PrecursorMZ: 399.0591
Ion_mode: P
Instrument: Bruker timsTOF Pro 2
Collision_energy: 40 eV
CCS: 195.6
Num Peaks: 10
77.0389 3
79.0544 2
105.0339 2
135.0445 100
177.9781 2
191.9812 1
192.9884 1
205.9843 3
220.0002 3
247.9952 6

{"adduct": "[M+H]+", "neutral_mass": "398.0507", "candidate_formulas": "C18H14N4O3S2 (+2.7 ppm), C12H16F2N4O5S2 (-3.0 ppm), C15H20Cl2O8 (-4.3 ppm); 252 CHNOPSFCl formulas within 10 ppm", "formula": "C18H14N4O3S2", "fragments": "247.9952 C10H6N3OS2+, 135.0445 C8H7O2+, 77.0389 C6H5+", "diagnostic_ions": "135.0445 = methylenedioxybenzyl or methoxybenzoyl, 77.0389 = phenyl", "rdbe": "14", "smiles": "c12ccc(CNC(=O)CSc3nnc4sc5ccccc5n34)cc1OCO2"}
